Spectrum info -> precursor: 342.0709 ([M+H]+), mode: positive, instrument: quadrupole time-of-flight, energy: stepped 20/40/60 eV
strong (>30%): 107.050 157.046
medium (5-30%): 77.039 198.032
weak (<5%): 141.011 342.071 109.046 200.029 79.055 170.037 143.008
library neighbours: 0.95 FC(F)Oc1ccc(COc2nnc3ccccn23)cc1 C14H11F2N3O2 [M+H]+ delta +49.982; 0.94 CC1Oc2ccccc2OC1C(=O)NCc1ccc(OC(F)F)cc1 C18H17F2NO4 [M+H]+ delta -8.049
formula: C16H14ClF2NO3
diagnostic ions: 107.050 = hydroxybenzyl; 77.039 = phenyl
smiles: c1cc(CNC(=O)COc2ccccc2Cl)ccc1OC(F)F
